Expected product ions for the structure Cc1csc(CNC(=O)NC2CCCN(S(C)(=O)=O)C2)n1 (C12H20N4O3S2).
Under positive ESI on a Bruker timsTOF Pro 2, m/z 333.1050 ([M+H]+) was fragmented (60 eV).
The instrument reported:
70.996: 4 | 72.003: 9 | 84.081: 12 [C5H10N+] |
85.011: 5 | 112.022: 100 [C5H6NS+] | 162.059: 2 [C6H12NO2S+]
CCS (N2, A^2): 167.8
